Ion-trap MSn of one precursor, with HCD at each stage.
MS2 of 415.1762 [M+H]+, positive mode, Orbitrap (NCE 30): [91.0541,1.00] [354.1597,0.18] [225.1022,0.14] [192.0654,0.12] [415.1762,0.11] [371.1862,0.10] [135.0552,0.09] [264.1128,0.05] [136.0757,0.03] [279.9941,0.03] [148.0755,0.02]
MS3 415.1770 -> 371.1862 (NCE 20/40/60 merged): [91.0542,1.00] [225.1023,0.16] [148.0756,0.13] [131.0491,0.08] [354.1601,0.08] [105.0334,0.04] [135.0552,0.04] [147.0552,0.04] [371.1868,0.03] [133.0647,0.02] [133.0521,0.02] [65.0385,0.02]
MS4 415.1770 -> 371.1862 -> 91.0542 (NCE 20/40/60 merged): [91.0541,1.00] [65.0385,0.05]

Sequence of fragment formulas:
C24H23N4O3+ -(CO2)-> C23H23N4O+ -(C16H16N4O)-> C7H7+
formula: C24H22N4O3
smiles: O=C(NC(C)c1ccc(C(=O)Nc2ccnc3[nH]ccc23)cc1)OCc1ccccc1
